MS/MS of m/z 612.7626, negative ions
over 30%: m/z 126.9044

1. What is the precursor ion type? [M-H]-
2. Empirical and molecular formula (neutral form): C11H9I3N2O4
3. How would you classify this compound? Benzenoids > Benzene and substituted derivatives > Benzoic acids and derivatives
4. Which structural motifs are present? carboxylic acid, amide, benzene ring
5. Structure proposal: Ic1c(C(=O)O)c(I)c(NC(C)=O)c(I)c1C(=O)NC
6. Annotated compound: iotalamic acid
7. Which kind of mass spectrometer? Orbitrap ID-X
8. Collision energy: NCE 30
